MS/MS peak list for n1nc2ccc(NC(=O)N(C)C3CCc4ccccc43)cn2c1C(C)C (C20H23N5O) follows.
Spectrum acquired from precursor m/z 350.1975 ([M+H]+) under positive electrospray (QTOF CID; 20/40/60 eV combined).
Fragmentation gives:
BEGIN PEAKS
• 79.030=22
• 106.041=117
• 107.024=101
• 117.071=40
• 134.036=279
• 203.094=1000
• 350.199=339
END PEAKS
Ion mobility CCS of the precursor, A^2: 188.1
